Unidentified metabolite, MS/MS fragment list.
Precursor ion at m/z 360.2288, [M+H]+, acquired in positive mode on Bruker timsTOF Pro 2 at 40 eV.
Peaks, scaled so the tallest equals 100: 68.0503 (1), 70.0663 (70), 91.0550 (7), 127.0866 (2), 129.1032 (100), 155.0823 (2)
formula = C20H29N3O3
groups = amide, urea, benzene ring, pyrrolidine
smiles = CNC(=O)C1CCCN1C(=O)NC1CC(OCc2ccccc2)C1(C)C
